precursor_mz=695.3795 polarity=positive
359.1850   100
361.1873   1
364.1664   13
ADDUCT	[2M+Na]+
FORMULA	C20H24N4O
FRAGMENTS	359.1850 C20H24N4NaO+
INSTRUMENT	Bruker timsTOF Pro 2
COLLISION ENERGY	60 eV
CCS	255.7
